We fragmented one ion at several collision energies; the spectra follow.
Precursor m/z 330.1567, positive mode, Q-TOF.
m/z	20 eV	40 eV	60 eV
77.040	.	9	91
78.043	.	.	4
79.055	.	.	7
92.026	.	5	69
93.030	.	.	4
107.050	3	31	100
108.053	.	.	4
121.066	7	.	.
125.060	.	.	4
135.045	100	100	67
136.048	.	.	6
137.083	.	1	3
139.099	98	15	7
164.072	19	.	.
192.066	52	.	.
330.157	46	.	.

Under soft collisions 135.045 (C8H7O2+) leads; under hard collisions 107.050 (C7H7O+) leads.
adduct: [M+H]+
fragments: 192.066 C10H10NO3+, 164.072 C9H10NO2+, 139.099 C6H11N4+, 135.045 C8H7O2+, 107.050 C7H7O+, 77.040 C6H5+
formula: C16H19N5O3
smiles: COc1cccc(C(=O)NCC(=O)N2CCn3nc(C)nc3C2)c1
